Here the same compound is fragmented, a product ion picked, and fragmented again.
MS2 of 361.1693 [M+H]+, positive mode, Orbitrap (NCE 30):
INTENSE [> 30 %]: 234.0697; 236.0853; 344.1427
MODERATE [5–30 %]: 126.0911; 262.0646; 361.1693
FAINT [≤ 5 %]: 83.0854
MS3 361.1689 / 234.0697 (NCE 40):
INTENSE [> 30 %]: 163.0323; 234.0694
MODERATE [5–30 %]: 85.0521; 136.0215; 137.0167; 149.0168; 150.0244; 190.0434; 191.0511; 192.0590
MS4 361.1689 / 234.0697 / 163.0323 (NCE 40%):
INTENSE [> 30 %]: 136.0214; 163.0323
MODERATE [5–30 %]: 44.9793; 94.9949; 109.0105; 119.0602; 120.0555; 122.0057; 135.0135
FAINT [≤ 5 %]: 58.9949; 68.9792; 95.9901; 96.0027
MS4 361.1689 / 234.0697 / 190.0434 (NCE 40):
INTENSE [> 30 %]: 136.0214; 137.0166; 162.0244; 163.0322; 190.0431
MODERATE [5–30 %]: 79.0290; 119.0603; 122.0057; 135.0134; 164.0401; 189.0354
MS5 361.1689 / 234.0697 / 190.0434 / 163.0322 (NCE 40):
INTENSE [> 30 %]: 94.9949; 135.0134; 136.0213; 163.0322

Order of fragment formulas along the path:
C18H25N4O2S+, minus C7H13NO gives C11H12N3OS+, minus C3H5NO gives C8H7N2S+
C18H25N4O2S+, minus C7H13NO gives C11H12N3OS+, minus C2H4O gives C9H8N3S+, minus CHN gives C8H7N2S+
{"formula": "C18H24N4O2S", "smiles": "NC1CCCC(C(=O)Nc2ccc3nc(N4CCOCC4)sc3c2)C1"}
